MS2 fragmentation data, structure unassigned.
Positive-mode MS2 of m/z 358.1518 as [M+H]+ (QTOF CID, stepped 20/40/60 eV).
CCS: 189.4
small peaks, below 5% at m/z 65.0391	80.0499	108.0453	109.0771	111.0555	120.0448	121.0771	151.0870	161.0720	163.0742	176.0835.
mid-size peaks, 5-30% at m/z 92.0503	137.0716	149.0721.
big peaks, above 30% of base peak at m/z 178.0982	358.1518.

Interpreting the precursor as [M+H]+ gives M = 358.1518 - 1.0073, i.e. 357.1445 Da.
Candidates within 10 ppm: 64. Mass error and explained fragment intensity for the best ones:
C14H20FN5O5 -0.9 ppm, 100%
C18H15N9 -1.5 ppm, 100%
C17H19N5O4 +2.3 ppm, 100%
C15H24N3O5P -2.3 ppm, 100%
Peak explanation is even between C17H19N5O4 and C18H15N9. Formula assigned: C17H19N5O4 (+2.3 ppm, RDBE 11).
Candidate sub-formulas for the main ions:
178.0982 C9H12N3O+, loss of C8H8N2O3
151.0870 C8H11N2O+, loss of C9H9N3O3
149.0721 C8H9N2O+, loss of C9H11N3O3
137.0716 C7H9N2O+, loss of C10H11N3O3
121.0771 C7H9N2+, loss of C10H11N3O4
108.0453 C6H6NO+, loss of C11H14N4O3
Bond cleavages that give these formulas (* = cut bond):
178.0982 *CN1CCc2c(ncn(C)c2=O)C1
151.0870 *CCc1c(C*)ncn(C)c1=O
149.0721 *CCc1c(C*)ncn(C)c1=O
108.0453 *c1ccc([N+](*)=O)cc1
Assigned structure CN(C(=O)CN1CCc2c(ncn(C)c2=O)C1)c1ccc([N+](=O)[O-])cc1; molecular formula C17H19N5O4.
